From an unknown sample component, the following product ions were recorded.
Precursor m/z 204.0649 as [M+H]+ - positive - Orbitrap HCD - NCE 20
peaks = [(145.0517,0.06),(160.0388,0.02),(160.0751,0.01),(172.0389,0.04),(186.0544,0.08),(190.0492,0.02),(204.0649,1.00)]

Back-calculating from [M+H]+, 204.0649 - 1.0073 yields a neutral mass of 203.0576 Da.
My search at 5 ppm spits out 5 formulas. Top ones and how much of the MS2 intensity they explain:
C9H11F2NS -2.0 ppm, 7%
C5H10N5O2P +2.0 ppm, 8%
C11H9NO3 -3.1 ppm, 100%
Fragment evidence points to C11H9NO3; deviation -3.1 ppm, 8 rings plus double bonds.
Here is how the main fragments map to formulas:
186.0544 C11H8NO2+, loss of water (H2O)
172.0389 C10H6NO2+, loss of CH4O
145.0517 C9H7NO+, loss of C2H3O2
Bond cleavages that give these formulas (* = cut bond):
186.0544 *C(=O)c1cn(C)c(=O)c2ccccc12
172.0389 *C(=O)c1cn(*)c(=O)c2ccccc12
145.0517 *c1cn(*)c(=O)c2ccccc12
The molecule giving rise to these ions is Cn1cc(C(=O)O)c2ccccc2c1=O (C11H9NO3).
Name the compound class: Isoquinolines and derivatives
